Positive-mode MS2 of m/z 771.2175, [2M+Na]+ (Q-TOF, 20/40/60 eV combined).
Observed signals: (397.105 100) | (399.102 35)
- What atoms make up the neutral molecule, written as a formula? C18H19ClN4O3
